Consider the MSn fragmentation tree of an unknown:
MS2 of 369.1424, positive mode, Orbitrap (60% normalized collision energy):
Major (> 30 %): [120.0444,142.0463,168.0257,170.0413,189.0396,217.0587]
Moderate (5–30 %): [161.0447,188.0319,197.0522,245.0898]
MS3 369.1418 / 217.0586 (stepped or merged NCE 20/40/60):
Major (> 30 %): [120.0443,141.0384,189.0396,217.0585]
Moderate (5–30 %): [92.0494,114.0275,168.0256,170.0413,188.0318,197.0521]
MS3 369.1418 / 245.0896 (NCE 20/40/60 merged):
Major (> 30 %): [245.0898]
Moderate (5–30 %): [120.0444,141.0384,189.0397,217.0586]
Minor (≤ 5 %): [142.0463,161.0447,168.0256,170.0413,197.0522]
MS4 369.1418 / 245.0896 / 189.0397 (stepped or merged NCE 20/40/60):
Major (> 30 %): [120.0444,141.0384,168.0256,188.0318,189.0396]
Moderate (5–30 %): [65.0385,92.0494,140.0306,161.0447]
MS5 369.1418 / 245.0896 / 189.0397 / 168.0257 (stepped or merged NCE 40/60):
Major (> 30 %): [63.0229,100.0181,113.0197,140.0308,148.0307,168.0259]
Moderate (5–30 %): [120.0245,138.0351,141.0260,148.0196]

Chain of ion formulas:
C18H20F3N2O3+, minus C9H12O2 gives C9H8F3N2O+
C18H20F3N2O3+, minus C7H8O2 gives C11H12F3N2O+, minus C3H6N gives C8H6F3NO+, minus FH2 gives C8H4F2NO+
adduct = [M+H]+
formula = C18H19F3N2O3
smiles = c1cc(OCCCn2nc(C3CC3)cc(C(F)(F)F)c2=O)ccc1OC
